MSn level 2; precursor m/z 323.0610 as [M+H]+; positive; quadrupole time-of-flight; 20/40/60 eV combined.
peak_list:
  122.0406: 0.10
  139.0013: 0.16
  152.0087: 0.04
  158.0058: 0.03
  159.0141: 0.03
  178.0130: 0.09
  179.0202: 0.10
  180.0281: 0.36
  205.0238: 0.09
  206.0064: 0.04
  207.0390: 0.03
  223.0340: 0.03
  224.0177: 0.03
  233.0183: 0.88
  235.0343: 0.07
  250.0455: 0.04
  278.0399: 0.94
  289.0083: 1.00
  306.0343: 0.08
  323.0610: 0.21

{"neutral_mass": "322.0536", "formula": "C13H11FN4O3S", "fragments": "289.0083 C13H6FN2O3S+, 278.0399 C12H9FN3O2S+, 233.0183 C11H6FN2OS+", "rdbe": "10", "groups": "amide, benzene ring, thiazole, aryl fluoride", "smiles": "NC(=O)C(NC(=O)c1cnc(-c2ccccc2F)s1)C(N)=O"}
